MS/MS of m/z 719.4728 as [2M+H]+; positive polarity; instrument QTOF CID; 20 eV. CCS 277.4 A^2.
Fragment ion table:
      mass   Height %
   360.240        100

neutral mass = 359.2321
formula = C19H29N5O2
fragments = 360.240 C19H30N5O2+
